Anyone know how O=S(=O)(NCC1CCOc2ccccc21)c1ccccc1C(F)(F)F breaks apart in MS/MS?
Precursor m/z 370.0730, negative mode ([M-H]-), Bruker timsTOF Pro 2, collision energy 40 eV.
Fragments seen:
strong (>30%): 133.065 [C9H9O-] 145.027 [C7H4F3-] 160.038 208.989 [C7H4F3O2S-] 224.000 [C7H5F3NO2S-]
medium (5-30%): 120.025 140.032 141.001 [C6H5O2S-]
weak (<5%): 64.970 [HO2S-] 77.965 [NO2S-] 82.960 91.981 [CH2NO2S-] 145.066 [C10H9O-] 160.077 [C10H10NO-] 161.022 183.988 [C7H3FNO2S-] 300.071 [C16H14NO3S-] 370.073 [C17H15F3NO3S-]
CCS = 178.7
